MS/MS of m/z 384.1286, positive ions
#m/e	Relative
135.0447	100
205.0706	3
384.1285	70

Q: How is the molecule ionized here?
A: [M+H]+
Q: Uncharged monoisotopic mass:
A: 383.1205
Q: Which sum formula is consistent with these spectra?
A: C16H16F3N5O3
Q: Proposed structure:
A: O=C(CN1CCn2c(nnc2C(F)(F)F)C1)NCc1ccc2c(c1)OCO2
Q: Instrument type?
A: Bruker timsTOF Pro 2
Q: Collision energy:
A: 20 eV
Q: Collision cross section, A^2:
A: 175.2
